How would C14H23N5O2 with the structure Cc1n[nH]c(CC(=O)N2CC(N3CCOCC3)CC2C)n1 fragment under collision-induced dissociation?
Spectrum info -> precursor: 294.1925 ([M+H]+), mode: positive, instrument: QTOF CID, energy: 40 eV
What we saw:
big peaks, above 30% of base peak: m/z 96.056 [C4H6N3+] / 124.051 [C5H6N3O+] / 129.103 [C6H13N2O+]
mid-size peaks, 5-30%: m/z 84.081 [C5H10N+] / 86.060 [C4H8NO+] / 100.076 [C5H10NO+] / 110.071 / 112.076 [C6H10NO+] / 128.095 / 138.080 / 154.123 [C9H16NO+] / 155.082 [C7H11N2O2+] / 165.077 [C7H9N4O+] / 167.093 [C7H11N4O+] / 171.150 [C9H19N2O+] / 234.136 [C11H16N5O+] / 252.147 [C11H18N5O2+]
small peaks, below 5%: m/z 127.087 [C6H11N2O+] / 189.114 [C10H13N4+]
CCS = 165.7
